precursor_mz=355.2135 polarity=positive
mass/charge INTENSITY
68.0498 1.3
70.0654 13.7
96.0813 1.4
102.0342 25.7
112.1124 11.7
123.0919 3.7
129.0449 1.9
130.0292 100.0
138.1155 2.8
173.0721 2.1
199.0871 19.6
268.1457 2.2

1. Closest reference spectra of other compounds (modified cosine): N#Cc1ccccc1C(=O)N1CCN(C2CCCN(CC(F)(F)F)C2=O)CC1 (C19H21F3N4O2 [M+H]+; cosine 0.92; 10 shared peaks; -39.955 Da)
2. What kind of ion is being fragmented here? [M+H]+
3. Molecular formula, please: C20H26N4O2
4. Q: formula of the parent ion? C20H27N4O2+
5. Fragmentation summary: 199.0871 C12H11N2O+, 130.0292 C8H4NO+, 123.0919 C7H11N2+, 112.1124 C7H14N+, 102.0342 C7H4N+, 70.0654 C4H8N+
6. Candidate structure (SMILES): CC(C)N1CCCC(N2CCN(C(=O)c3ccccc3C#N)CC2)C1=O
7. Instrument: Bruker timsTOF Pro 2
8. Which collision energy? 60 eV
9. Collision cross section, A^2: 187.9
